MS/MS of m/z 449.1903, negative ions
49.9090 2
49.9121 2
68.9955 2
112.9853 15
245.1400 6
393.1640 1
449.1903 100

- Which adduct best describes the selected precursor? [M-H]-
- Give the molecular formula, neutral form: C21H25F3N6O2
- The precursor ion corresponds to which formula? C21H24F3N6O2-
- Top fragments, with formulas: 245.1400 C13H17N4O-
- What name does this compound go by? Leniolisib
- Identify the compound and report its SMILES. CCC(=O)N1CCC(Nc2ncnc3c2CN(c2cnc(OC)c(C(F)(F)F)c2)CC3)C1
- MS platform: Orbitrap ID-X
- Which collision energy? NCE 20
